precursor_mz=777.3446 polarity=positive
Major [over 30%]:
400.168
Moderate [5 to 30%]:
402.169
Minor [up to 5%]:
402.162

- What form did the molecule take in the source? [2M+Na]+
- What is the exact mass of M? 377.1773
- What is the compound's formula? C19H27N3O3S
- Instrument: Bruker timsTOF Pro 2
- Which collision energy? 20 eV
- CCS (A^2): 274.6
